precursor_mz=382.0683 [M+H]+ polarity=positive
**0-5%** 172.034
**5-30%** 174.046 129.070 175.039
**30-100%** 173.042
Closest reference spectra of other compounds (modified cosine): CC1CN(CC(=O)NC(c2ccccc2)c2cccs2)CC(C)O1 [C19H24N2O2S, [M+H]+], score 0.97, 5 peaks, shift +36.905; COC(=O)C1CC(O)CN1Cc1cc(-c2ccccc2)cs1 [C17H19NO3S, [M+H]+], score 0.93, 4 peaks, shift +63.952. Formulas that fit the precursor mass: C27H11NS (-0.5 ppm), C19H15N3O2S2 (+1.2 ppm), C9H19ClF2N5O3PS (+1.9 ppm), C13H18Cl2FN5OS (+4.5 ppm), C8H19Cl2FN7O3P (-9.9 ppm); 166 CHNOPSFCl formulas within 10 ppm. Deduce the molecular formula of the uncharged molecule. C19H15N3O2S2. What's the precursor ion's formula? C19H16N3O2S2+. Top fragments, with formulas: 173.042 C11H9S+. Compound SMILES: c1ccc(C(NC(=O)Cn2cnc3ccsc3c2=O)c2cccs2)cc1. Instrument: Bruker timsTOF Pro 2. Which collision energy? 40 eV. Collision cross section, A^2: 194.7.
